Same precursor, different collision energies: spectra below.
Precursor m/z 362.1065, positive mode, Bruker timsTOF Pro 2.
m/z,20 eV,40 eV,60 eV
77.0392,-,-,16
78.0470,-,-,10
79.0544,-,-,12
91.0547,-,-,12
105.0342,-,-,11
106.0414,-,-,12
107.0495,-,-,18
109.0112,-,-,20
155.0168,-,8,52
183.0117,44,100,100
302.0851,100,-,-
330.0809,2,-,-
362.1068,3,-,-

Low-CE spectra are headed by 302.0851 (C16H16NO3S+); high-CE spectra are headed by 183.0117 (C8H7O3S+).
Q: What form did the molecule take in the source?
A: [M+H]+
Q: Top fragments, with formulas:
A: 302.0851 C16H16NO3S+; 183.0117 C8H7O3S+; 155.0168 C7H7O2S+; 109.0112 C6H5S+; 107.0495 C7H7O+; 106.0414 C7H6O+; 105.0342 C7H5O+; 91.0547 C7H7+
Q: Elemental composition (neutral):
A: C18H19NO5S
Q: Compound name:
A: methyl 2-[(3-methanesulfonylphenyl)formamido]-3-phenylpropanoate
Q: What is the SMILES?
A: COC(=O)C(Cc1ccccc1)NC(=O)c1cccc(S(C)(=O)=O)c1
